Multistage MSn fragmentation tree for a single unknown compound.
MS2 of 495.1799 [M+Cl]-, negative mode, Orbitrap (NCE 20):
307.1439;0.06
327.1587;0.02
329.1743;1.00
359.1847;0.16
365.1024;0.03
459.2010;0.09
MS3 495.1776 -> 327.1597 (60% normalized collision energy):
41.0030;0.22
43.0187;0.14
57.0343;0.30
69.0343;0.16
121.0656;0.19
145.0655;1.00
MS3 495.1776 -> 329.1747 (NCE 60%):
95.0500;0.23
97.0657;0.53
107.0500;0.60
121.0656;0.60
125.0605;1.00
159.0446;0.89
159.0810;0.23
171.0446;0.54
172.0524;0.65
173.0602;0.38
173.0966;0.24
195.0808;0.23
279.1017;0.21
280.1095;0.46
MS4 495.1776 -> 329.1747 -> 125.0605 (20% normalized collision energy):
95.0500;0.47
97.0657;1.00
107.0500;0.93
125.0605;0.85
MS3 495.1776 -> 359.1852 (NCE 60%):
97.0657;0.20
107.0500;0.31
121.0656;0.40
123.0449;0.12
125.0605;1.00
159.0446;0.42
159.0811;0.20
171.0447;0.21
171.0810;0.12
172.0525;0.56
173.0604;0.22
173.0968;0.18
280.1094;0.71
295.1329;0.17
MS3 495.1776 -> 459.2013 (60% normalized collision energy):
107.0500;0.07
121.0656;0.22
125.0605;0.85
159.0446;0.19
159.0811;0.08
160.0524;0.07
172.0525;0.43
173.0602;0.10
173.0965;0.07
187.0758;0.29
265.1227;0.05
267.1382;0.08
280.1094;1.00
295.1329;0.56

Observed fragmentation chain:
C25H32ClO8- -(C5H9ClO4)-> C20H23O4-
C25H32ClO8- -(ClH)-> C25H31O8-
{"formula": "C25H32O8", "class": "Steroids and steroid derivatives / Pregnane steroids", "smiles": "C12(C)CC(O)C3C(CCC4=CC(=O)C=CC43C)C1CCC2(O)C(=O)COC(=O)CCC(=O)O", "name": "Prednisolone hemisuccinate"}
